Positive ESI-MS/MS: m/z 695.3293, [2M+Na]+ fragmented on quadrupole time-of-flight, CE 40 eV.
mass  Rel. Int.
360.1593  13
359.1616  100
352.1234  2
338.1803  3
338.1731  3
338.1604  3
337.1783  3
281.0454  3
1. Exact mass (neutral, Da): 336.1699
2. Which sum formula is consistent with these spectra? C18H20N6O
3. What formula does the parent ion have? C36H40N12NaO2+
4. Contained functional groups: lactam; benzene ring; pyrimidine
5. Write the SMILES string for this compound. Cc1nc2ncnn2c(NC2CC(=O)N(Cc3ccccc3)C2)c1C
